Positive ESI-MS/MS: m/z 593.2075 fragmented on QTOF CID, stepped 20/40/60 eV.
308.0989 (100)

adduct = [2M+Na]+
formula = C13H14F3N3O
precursor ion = C26H28F6N6NaO2+
